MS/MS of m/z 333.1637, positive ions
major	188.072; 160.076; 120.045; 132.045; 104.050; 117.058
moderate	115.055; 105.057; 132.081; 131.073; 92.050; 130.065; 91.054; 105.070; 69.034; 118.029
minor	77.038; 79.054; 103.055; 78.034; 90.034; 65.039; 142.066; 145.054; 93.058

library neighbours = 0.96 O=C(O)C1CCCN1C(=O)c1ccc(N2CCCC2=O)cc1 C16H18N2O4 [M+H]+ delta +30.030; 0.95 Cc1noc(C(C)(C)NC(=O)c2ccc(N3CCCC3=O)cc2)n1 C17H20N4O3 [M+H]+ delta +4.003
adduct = [M+H]+
neutral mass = 332.1558
formula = C18H24N2O2S
groups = amide; lactam; thioether; benzene ring
smiles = O=C1CCCN1c1ccc(C(=O)N2CCSC(C)(C)CC2)cc1
name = 1-[4-(7,7-dimethyl-1,4-thiazepane-4-carbonyl)phenyl]pyrrolidin-2-one
instrument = Bruker timsTOF Pro 2
collision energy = 60 eV
ccs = 184.1
